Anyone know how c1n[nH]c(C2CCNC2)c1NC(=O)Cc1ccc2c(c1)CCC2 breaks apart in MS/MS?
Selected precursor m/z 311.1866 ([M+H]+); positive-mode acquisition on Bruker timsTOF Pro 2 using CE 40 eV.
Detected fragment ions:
Large: 124.0876, 131.0860, 153.1140
Medium: 91.0551, 117.0703, 136.0875, 145.1017, 282.1604
Small: 97.0769, 107.0613, 116.0621, 119.0611, 129.0705, 134.0713, 250.1346, 311.1870
